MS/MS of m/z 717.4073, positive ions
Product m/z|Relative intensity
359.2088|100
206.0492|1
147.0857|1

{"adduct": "[2M+H]+", "neutral_mass": "358.2005", "formula": "C19H26N4O3", "precursor_ion": "C38H53N8O6+", "fragments": "359.2088 C19H27N4O3+", "smiles": "CN(C)Cc1nc(C(C)(C)NC(=O)C2CCCc3c(O)cccc32)no1", "instrument": "Bruker timsTOF Pro 2", "collision_energy": "stepped 20/40/60 eV", "ccs": "261.9"}
